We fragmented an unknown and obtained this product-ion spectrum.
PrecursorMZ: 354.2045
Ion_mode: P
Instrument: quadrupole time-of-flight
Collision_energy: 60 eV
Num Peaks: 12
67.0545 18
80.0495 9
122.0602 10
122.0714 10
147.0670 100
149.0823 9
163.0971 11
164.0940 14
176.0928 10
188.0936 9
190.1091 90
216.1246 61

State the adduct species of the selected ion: [M+H]+
Based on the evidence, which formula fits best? C18H23N7O
Can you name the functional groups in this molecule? tertiary amine; aniline nitrogen; piperazine; pyrazole; pyrimidine
Candidate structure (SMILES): Cc1nc(N2CCN(Cc3ncc(C4CC4)o3)CC2)c2cnn(C)c2n1
Best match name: 1-[(5-cyclopropyl-1,3-oxazol-2-yl)methyl]-4-{1,6-dimethyl-1H-pyrazolo[3,4-d]pyrimidin-4-yl}piperazine
